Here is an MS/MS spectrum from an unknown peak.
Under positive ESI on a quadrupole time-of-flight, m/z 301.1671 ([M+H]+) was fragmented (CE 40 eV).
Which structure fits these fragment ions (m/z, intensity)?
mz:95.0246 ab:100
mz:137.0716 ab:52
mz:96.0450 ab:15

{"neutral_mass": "300.1586", "precursor_ion": "C16H21N4O2+", "formula": "C16H20N4O2", "smiles": "CC(C)n1ccc(C(=O)N2CCC(Oc3cccnc3)C2)n1"}
